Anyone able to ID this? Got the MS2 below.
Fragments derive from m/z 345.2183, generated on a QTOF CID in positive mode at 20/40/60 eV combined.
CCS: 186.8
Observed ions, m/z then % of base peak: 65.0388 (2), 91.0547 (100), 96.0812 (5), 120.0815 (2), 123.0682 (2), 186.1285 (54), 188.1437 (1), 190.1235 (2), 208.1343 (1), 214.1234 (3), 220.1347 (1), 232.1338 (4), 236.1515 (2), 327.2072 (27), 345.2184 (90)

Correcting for [M+H]+, the parent compound comes out at 345.2183 - 1.0073 = 344.2110 Da.
26 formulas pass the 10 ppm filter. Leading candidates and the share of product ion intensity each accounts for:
C20H28N2O3 +3.0 ppm, 98%
C18H25FN6 -4.2 ppm, 79%
C15H29ClN6O +5.5 ppm, 70%
C14H29N6O2P +6.0 ppm, 70%
C13H25FN8O2 +7.5 ppm, 60%
Alternative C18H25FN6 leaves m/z 327.2072 unexplained; C20H28N2O3 annotates it as C20H27N2O2+.
The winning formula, C20H28N2O3, shows a +3.0 ppm deviation and RDBE 8.
Assigned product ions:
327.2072 C20H27N2O2+, loss of water (H2O)
232.1338 C14H18NO2+, loss of C6H11NO
214.1234 C14H16NO+, loss of C6H13NO2
186.1285 C13H16N+, loss of C7H13NO3
96.0812 C6H10N+, loss of C14H19NO3
91.0547 C7H7+, loss of C13H22N2O3; benzyl/tropylium
The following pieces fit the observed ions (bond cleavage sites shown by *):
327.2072 *C1(CC(=O)N2CC3(CCOC3)C2)CCCN(Cc2ccccc2)C1
232.1338 *C(=O)CC1(O)CCCN(Cc2ccccc2)C1
214.1234 *C(=O)CC1(*)CCCN(Cc2ccccc2)C1
186.1285 *CC1(*)CCCN(Cc2ccccc2)C1
The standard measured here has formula C20H28N2O3 and structure O=C(CC1(O)CCCN(Cc2ccccc2)C1)N1CC2(CCOC2)C1.
